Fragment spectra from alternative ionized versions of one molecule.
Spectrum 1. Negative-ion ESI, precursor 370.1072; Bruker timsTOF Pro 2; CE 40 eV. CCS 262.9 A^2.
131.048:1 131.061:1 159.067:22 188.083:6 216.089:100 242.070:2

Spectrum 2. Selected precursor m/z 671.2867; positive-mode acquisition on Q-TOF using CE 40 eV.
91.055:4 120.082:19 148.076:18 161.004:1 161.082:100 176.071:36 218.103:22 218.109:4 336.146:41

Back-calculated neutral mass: 335.1378 from 370.1072 as [M+Cl]-; 335.1397 from 671.2867 as [2M+H]+.
- Composition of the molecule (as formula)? C18H17N5O2
- Assign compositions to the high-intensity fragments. from the [M+Cl]- precursor, 216.089 C10H10N5O-; 159.067 C8H7N4-
- Molecular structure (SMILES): c1cccc(CC(=O)NCC(=O)Nc2ccc(-c3nnc[nH]3)cc2)c1
